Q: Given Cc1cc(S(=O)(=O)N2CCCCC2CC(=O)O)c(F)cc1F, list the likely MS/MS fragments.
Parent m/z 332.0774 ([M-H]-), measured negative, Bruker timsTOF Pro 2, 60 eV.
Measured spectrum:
- TALL (above 30% of base peak): 107.0308 / 109.0464 / 173.0082
- MEDIUM (5-30%): 63.9625 / 64.9709 / 108.0383 / 121.0338 / 122.0418 / 127.0367
- SHORT (below 5%): 87.0242
Collision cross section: 168.2
